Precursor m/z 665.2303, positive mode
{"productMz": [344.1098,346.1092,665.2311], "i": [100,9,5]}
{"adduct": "[2M+Na]+", "neutral_mass": "321.1199", "formula": "C17H20FNO2S", "instrument": "Bruker timsTOF Pro 2", "collision_energy": "20 eV", "ccs": "250.4"}
